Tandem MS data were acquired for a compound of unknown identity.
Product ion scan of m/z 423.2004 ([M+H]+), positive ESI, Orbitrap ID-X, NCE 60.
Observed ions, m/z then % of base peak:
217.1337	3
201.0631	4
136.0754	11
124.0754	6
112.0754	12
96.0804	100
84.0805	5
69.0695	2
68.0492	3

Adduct [M+H]+ -> M = 423.2004 - 1.0073 = 422.1931 Da
Of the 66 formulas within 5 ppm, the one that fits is C21H25F3N4O2 (+0.4 ppm, RDBE 10).
Assigned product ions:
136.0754 C8H10NO+, loss of C13H16F3N3O
124.0754 C7H10NO+, loss of C14H16F3N3O
112.0754 C6H10NO+, loss of C15H16F3N3O
96.0804 C6H10N+, loss of C15H16F3N3O2
84.0805 C5H10N+, loss of C16H16F3N3O2; tetrahydropyridinium (piperidine type)
Fragments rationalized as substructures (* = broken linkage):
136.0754 *CC(=O)Nc1ccccc1*
124.0754 *Nc1ccccc1OC
96.0804 *CN1CCCC(*)C1
84.0805 *C1CCCN(*)C1
All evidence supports C21H25F3N4O2 with the connectivity COc1ccccc1NC(=O)CN1CCCC(N(C)c2ncccc2C(F)(F)F)C1.
